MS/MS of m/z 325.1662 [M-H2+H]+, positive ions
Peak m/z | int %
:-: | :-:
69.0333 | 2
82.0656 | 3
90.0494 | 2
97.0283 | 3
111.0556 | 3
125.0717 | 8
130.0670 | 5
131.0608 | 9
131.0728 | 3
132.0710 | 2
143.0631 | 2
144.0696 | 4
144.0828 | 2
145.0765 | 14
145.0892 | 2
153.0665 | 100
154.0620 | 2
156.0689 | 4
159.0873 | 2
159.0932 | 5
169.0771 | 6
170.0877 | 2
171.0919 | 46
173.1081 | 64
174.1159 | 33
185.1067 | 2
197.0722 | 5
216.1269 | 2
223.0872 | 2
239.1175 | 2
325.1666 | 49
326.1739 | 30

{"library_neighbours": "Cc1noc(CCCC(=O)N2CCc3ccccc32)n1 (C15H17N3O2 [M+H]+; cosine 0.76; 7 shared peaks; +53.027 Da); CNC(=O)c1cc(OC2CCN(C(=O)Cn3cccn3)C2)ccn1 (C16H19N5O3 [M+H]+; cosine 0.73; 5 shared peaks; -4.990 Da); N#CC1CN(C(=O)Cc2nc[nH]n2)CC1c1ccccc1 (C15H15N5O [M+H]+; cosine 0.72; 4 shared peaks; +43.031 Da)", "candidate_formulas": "C18H22N4O2 (+0.9 ppm), C18H30OS2 (+2.3 ppm), C11H27FN6S2 (+7.1 ppm), C11H27N4O5P (+8.2 ppm); 33 CHNOPSFCl formulas within 10 ppm", "formula": "C18H22N4O2", "groups": "amide; aniline nitrogen; benzene ring", "smiles": "Cc1noc(CCCC(=O)N2CCN(C3CC3)c3ccccc32)n1", "instrument": "Bruker timsTOF Pro 2", "collision_energy": "20/40/60 eV combined", "ccs": "167.6"}
